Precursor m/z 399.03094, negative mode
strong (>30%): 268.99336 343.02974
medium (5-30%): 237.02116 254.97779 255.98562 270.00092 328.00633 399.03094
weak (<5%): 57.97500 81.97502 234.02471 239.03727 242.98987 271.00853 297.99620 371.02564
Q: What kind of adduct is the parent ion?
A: [M-H]-
Q: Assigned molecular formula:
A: C18H13ClN4O3S
Q: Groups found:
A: ester, benzene ring, pyridine, thiophene, aryl chloride
Q: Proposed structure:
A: CCOC(=O)c1c(C)nc2sc3c(=O)nn[nH]c3c2c1-c1ccc(Cl)cc1
Q: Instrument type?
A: Orbitrap ID-X
Q: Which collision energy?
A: stepped or merged NCE 15/20/60
